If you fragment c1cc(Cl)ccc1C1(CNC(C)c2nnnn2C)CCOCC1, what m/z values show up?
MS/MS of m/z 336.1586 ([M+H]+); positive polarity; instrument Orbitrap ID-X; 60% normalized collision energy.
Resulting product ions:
pico m/z 44.050, int. 25 = C2H6N+
pico m/z 67.054, int. 3 = C5H7+
pico m/z 85.051, int. 2 = C2H5N4+
pico m/z 125.015, int. 100 = C7H6Cl+
pico m/z 128.062, int. 12 = C10H8+
pico m/z 129.070, int. 5 = C10H9+
pico m/z 130.078, int. 5 = C10H10+
pico m/z 138.995, int. 2
pico m/z 139.031, int. 3 = C8H8Cl+
pico m/z 141.070, int. 3 = C11H9+
pico m/z 142.078, int. 4 = C11H10+
pico m/z 144.093, int. 4 = C11H12+
pico m/z 145.065, int. 6 = C10H9O+
pico m/z 149.015, int. 3 = C9H6Cl+
pico m/z 151.031, int. 4 = C9H8Cl+
pico m/z 154.078, int. 3 = C12H10+
pico m/z 155.060, int. 3
pico m/z 156.093, int. 5 = C12H12+
pico m/z 163.031, int. 16 = C10H8Cl+
pico m/z 165.047, int. 5 = C10H10Cl+
